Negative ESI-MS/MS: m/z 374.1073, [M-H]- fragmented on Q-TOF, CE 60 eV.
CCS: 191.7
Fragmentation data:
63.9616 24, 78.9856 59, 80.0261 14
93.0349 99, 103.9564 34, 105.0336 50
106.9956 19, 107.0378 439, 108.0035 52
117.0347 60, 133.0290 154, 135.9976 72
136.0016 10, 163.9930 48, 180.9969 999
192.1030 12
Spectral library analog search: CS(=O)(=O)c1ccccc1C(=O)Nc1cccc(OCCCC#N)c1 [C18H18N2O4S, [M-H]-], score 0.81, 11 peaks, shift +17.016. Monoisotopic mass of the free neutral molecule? 375.1140. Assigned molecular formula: C19H21NO5S. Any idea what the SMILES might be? CS(=O)(=O)c1ccccc1C(=O)Nc1cccc(OCC2CCCO2)c1.
